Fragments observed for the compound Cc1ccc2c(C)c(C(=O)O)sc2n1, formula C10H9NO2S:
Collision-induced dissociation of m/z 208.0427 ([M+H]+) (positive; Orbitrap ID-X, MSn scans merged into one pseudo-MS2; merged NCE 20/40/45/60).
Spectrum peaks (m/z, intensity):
130.065 19
131.073 18
148.021 13 C8H6NS+
149.029 20 C8H7NS+
162.037 18 C9H8NS+
163.045 15 C9H9NS+
164.053 100 C9H10NS+
208.043 73 C10H10NO2S+
